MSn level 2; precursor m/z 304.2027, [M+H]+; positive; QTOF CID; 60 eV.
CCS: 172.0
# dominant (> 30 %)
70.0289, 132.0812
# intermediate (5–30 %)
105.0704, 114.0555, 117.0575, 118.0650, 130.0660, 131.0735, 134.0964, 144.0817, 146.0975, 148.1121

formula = C17H25N3O2
smiles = Cc1ccc(N2CCN(C(=O)N3CCOCC3)CC2)c(C)c1
